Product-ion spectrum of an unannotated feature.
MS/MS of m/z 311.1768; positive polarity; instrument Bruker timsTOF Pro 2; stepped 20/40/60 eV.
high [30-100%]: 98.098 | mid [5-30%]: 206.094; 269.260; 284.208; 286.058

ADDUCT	[M+H]+
FORMULA	C16H23FN2O3
SMILES	c1(COC)cc(CNC(=O)NC2CCC(O)CC2)ccc1F
